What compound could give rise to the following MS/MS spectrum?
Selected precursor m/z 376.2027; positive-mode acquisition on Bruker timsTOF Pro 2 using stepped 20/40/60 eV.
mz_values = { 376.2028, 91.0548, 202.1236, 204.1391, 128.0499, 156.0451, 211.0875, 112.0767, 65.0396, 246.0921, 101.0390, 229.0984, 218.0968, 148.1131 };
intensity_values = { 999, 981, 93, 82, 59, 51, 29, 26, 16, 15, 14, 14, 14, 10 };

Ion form [M+H]+; neutral M computed as 376.2027 - 1.0073 = 375.1954.
For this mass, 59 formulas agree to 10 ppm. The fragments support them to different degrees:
C20H26FN3O3 -1.1 ppm, 95%
C23H25N3O2 +2.0 ppm, 96%
C21H30NO3P -2.4 ppm, 91%
C16H22FN9O +6.1 ppm, 95%
C20H29N3O2S -7.0 ppm, 95%
Fragment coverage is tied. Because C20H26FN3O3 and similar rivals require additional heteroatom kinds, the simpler C23H25N3O2 is chosen (+2.0 ppm; RDBE 13).
Which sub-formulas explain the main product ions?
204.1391 C13H18NO+, loss of C10H8N2O
202.1236 C13H16NO+, loss of C10H10N2O
156.0451 C10H6NO+, loss of C13H20N2O
128.0499 C9H6N+, loss of C14H20N2O2
91.0548 C7H7+, loss of C16H19N3O2; benzyl/tropylium
Which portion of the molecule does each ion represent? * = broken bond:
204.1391 *CC1CN(Cc2ccccc2)CCCO1
202.1236 *CC1CN(Cc2ccccc2)CCCO1
156.0451 *C(=O)c1ccnc2ccccc12
128.0499 *c1ccnc2ccccc12
Identification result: N-[(4-benzyl-1,4-oxazepan-2-yl)methyl]quinoline-4-carboxamide (C23H25N3O2) with SMILES c1cc(C(=O)NCC2CN(Cc3ccccc3)CCCO2)c2ccccc2n1.
